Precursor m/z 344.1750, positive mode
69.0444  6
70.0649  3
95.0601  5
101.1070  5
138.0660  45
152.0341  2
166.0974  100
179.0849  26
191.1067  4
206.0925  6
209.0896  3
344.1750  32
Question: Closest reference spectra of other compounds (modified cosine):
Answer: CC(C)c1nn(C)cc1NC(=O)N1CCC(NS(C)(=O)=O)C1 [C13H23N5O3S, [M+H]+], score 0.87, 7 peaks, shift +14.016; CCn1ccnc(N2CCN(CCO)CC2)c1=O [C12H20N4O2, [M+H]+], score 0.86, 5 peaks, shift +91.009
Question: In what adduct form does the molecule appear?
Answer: [M+H]+
Question: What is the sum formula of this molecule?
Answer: C14H25N5O3S
Question: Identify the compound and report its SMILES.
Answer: CCn1nc(C)c(NC(=O)N2CCCN(S(C)(=O)=O)CC2)c1C
Question: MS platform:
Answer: Orbitrap ID-X
Question: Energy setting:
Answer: NCE 20/30/60 merged
